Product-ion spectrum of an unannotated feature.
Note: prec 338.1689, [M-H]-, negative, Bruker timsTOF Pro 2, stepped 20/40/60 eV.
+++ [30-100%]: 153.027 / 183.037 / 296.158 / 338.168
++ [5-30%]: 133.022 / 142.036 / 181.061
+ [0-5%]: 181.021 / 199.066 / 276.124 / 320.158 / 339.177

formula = C17H23F2N3O2
smiles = O=C(CNc1cc(F)c(F)cc1NC(C)=O)NC1CCC(C)CC1
